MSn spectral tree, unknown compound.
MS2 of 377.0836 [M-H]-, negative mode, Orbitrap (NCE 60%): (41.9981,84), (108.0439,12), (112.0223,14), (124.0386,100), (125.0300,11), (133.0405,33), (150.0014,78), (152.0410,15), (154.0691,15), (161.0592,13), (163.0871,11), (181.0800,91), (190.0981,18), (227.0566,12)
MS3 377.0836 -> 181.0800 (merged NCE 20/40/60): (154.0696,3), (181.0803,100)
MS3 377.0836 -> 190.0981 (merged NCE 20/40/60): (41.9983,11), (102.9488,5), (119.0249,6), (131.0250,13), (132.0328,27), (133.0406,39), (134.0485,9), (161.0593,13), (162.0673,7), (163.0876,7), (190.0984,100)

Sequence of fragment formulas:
C17H18ClN4O2S- -(C8H5ClN2O2)-> C9H13N2S-
1. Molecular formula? C17H19ClN4O2S
2. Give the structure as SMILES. CCN1CCc2c(sc(NC(=O)Nc3ccc(Cl)cc3)c2C(N)=O)C1
3. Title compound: PROTO-1
